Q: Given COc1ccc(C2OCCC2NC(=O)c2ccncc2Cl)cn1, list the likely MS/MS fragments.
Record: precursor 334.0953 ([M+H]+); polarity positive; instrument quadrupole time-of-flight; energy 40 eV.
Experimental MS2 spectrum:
111.9954 [19] "C5H3ClN+" / 114.0107 [5] "C5H5ClN+" / 122.0240 [6] "C6H4NO2+" / 122.0605 [16] "C7H8NO+" / 138.0554 [6] "C7H8NO2+" / 139.9905 [100] "C6H3ClNO+" / 140.0711 [6] "C7H10NO2+" / 145.0526 [6] /
148.0761 [5] "C9H10NO+" / 150.0555 [12] "C8H8NO2+" / 160.0764 [13] "C10H10NO+" / 163.0630 [8] / 178.0870 [24] "C10H12NO2+" / 194.1059 [6]
Ion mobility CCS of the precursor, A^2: 177.5
